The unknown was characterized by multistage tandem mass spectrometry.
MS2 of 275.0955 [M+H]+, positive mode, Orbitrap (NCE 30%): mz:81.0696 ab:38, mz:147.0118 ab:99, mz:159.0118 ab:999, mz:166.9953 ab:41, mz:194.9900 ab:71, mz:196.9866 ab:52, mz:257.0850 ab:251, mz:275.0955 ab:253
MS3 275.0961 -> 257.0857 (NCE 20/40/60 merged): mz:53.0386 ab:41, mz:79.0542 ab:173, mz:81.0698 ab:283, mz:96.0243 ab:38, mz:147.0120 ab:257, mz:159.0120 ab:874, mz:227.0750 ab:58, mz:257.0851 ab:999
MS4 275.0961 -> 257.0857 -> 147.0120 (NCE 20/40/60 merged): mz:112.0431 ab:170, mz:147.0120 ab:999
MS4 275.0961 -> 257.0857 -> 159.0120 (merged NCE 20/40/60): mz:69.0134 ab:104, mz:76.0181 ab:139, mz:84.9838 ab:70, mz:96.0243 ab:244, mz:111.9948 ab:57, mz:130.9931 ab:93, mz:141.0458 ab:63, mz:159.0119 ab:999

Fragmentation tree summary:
C12H17ClFN2O2+ -(H2O)-> C12H15ClFN2O+ -(C7H10O)-> C5H5ClFN2+
C12H17ClFN2O2+ -(H2O)-> C12H15ClFN2O+ -(C6H10O)-> C6H5ClFN2+
Q: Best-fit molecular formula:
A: C12H16ClFN2O2
Q: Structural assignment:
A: OC1(CCNc2c(F)cncc2Cl)CCOCC1
